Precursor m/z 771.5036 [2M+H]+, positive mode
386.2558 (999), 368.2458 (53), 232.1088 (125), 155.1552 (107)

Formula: C21H31N5O2
Smiles: Cc1nn(C)c2[nH]c(=O)c(CCC(=O)N3CCC(CN4CCCC4)C3)c(C)c12
Instrument: Bruker timsTOF Pro 2
Collision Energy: 40 eV
Ccs: 265.0
